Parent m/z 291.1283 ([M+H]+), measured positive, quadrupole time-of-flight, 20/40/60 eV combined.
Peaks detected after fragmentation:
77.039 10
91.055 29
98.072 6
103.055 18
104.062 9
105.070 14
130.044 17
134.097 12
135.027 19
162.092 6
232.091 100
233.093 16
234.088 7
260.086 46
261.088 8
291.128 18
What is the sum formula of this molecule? C14H18N4OS
SMILES: CCc1nnc(SC(Cc2ccccc2)C(=O)NC)[nH]1
